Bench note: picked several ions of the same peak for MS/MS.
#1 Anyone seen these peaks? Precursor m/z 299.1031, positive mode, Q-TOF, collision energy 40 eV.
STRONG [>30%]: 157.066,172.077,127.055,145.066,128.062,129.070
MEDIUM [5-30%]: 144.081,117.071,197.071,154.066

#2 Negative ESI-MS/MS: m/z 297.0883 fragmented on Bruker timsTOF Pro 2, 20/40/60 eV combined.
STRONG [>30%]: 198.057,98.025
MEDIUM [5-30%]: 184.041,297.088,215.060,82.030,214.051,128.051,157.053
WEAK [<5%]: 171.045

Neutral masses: 298.0958 from 299.1031 as [M+H]+, 298.0956 from 297.0883 as [M-H]-.
Question: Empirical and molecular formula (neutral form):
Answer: C16H14N2O4
Question: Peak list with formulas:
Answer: from the [M-H]- precursor, 214.051 C12H8NO3-; 198.057 C12H8NO2-; 184.041 C11H6NO2-; 98.025 C4H4NO2-; 82.030 C4H4NO-
Question: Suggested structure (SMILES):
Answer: Cc1cc(OCC(=O)Nc2ccc(O)c3ccccc23)no1
Question: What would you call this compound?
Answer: N-(4-hydroxynaphthalen-1-yl)-2-[(5-methyl-1,2-oxazol-3-yl)oxy]acetamide
